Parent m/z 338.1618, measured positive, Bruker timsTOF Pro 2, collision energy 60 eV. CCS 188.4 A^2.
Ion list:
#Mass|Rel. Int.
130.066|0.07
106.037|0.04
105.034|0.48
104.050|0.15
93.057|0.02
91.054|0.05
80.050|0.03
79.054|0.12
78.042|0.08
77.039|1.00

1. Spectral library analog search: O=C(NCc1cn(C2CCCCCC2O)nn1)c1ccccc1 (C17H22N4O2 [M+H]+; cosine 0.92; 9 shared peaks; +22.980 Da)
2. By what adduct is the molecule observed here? [M+H]+
3. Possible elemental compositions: C15H28FNO2S2 (-0.1 ppm), C18H19N5O2 (+1.9 ppm), C13H20ClN9 (+4.5 ppm); 38 CHNOPSFCl formulas within 10 ppm
4. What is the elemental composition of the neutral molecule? C18H19N5O2
5. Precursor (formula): C18H20N5O2+
6. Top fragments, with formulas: 105.034 C7H5O+; 104.050 C7H6N+; 80.050 C5H6N+; 79.054 C6H7+; 77.039 C6H5+
7. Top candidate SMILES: O=C(NCc1cn(Cc2noc3c2CCCC3)nn1)c1ccccc1
